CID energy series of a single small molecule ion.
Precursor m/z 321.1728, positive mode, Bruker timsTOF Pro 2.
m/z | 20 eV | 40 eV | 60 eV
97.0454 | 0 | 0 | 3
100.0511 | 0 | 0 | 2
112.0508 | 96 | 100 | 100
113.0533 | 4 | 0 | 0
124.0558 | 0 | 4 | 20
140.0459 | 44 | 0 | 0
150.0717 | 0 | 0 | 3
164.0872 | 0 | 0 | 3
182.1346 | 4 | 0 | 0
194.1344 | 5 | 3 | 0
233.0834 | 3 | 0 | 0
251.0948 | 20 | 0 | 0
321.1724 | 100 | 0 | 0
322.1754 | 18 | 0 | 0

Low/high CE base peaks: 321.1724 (C16H22FN4O2+) / 112.0508 (C4H6N3O+).
Adduct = [M+H]+
Fragments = 251.0948 C11H12FN4O2+, 140.0459 C5H6N3O2+, 124.0558 C7H7FN+, 112.0508 C4H6N3O+
Formula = C16H21FN4O2
Name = N-(2,2-dimethylpropyl)-N-(4-fluorophenyl)-2-(4-methyl-5-oxo-4,5-dihydro-1H-1,2,4-triazol-1-yl)acetamide
Smiles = Cn1cnn(CC(=O)N(CC(C)(C)C)c2ccc(F)cc2)c1=O
